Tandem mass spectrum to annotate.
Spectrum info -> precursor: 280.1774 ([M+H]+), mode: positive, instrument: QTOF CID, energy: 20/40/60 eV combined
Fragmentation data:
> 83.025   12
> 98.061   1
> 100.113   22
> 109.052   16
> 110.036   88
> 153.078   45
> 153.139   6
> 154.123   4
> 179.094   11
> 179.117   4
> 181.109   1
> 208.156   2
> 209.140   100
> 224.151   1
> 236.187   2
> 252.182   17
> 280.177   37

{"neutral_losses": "CO (carbon monoxide) to 252.182", "formula": "C13H21N5O2", "rdbe": "6", "groups": "amide; lactam; piperazine", "smiles": "CC(C)CN1CCN(C(=O)c2cnn(C)n2)C(C)C1=O"}
